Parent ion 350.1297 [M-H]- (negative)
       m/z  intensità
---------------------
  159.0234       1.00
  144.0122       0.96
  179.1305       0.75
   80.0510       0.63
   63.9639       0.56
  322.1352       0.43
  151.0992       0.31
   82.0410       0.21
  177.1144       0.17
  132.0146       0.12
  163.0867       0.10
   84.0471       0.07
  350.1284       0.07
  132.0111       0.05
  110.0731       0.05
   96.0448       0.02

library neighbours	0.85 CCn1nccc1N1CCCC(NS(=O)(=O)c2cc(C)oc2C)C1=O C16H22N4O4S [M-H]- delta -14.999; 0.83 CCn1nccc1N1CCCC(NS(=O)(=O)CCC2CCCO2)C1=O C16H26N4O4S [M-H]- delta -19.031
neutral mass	351.1365
candidate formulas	C15H21N5O3S (+1.3 ppm), C12H22FN5O4S (-1.9 ppm), C14H23ClF5NO (-5.3 ppm), C18H23FNO3P (-8.5 ppm); 66 CHNOPSFCl formulas within 10 ppm
formula	C15H21N5O3S
smiles	CCn1nccc1N1CCCC(NS(=O)(=O)CC2(C#N)CC2)C1=O
instrument	Bruker timsTOF Pro 2
collision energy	40 eV
ccs	179.1
